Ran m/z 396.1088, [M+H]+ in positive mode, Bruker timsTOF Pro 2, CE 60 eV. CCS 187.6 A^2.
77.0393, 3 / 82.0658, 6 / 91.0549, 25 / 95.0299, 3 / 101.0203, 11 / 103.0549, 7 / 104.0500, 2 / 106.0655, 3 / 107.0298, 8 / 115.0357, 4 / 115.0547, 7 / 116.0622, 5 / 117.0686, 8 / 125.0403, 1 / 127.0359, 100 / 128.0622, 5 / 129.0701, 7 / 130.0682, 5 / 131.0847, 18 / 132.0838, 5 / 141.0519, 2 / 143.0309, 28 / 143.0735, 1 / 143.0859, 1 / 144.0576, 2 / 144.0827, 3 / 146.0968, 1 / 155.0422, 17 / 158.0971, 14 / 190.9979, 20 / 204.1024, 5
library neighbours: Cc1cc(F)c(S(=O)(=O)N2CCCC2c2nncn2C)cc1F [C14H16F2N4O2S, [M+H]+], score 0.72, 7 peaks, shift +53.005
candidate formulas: C14H29Cl2FNO2PS (-0.6 ppm), C19H19F2NO4S (+3.1 ppm), C10H19FN9O3PS (-9.6 ppm); 167 CHNOPSFCl formulas within 10 ppm
formula: C19H19F2NO4S
precursor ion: C19H20F2NO4S+
smiles: Cc1ccc(S(=O)(=O)N2CCC(C(=O)O)(c3ccccc3)CC2)c(F)c1F
